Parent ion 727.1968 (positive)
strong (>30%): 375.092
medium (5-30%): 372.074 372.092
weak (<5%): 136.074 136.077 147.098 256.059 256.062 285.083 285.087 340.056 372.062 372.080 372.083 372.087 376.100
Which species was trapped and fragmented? [2M+Na]+. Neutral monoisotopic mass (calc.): 352.1035. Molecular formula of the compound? C17H15F3N2O3. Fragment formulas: 285.083 C16H11F2N2O+. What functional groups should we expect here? amide; lactam; benzene ring; furan; trifluoromethyl. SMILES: c1(CN2CC(C(=O)Nc3cccc(C(F)(F)F)c3)CC2=O)ccco1. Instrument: Bruker timsTOF Pro 2. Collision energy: 60 eV. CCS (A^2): 238.1.
